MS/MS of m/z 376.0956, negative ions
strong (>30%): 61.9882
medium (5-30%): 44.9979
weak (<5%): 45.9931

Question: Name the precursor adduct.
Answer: [M+HCOO]-
Question: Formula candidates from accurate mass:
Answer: C17H18NO4P (+0.2 ppm), C18H18ClNO3 (-0.4 ppm), C13H19Cl2N5O (+2.2 ppm), C10H15FN7O3P (+4.8 ppm); 32 CHNOPSFCl formulas within 5 ppm
Question: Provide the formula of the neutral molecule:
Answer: C18H18ClNO3
Question: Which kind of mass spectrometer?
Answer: Orbitrap ID-X
Question: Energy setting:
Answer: NCE 60
